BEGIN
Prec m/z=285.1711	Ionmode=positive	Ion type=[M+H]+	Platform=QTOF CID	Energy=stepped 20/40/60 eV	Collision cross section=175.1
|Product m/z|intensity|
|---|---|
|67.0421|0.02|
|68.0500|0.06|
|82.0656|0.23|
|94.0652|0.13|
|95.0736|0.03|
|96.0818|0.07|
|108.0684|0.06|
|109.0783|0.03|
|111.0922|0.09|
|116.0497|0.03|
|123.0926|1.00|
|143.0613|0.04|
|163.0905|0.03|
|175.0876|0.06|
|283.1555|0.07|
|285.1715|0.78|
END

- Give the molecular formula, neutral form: C16H20N4O
- What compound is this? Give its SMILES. C1(=O)CCc2cc(NCc3c(C)nn(C)c3C)ccc2N1
